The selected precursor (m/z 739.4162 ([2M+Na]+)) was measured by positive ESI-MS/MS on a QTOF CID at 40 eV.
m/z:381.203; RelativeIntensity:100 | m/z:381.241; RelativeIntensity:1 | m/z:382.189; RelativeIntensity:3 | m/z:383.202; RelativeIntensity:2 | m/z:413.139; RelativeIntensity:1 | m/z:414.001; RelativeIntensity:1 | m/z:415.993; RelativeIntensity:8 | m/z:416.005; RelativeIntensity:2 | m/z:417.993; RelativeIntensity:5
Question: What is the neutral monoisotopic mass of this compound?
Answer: 358.2117
Question: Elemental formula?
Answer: C18H26N6O2
Question: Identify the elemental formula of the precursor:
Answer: C36H52N12NaO4+
